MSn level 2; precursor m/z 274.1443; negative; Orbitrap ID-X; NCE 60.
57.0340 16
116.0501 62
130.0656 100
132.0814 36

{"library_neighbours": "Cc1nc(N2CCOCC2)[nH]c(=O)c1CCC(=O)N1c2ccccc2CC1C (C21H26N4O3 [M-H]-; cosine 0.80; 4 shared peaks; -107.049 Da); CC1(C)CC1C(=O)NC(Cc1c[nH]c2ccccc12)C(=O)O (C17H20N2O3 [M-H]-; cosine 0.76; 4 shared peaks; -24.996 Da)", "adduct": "[M-H]-", "candidate_formulas": "C11H22ClN5O (+1.0 ppm), C16H21NO3 (-2.1 ppm), C9H18FN7O2 (+3.5 ppm), C9H21N7OS (-4.6 ppm); 7 CHNOPSFCl formulas within 5 ppm", "formula": "C16H21NO3", "smiles": "CC(C)(C)CC(=O)N1CC(CC(=O)O)c2ccccc21"}
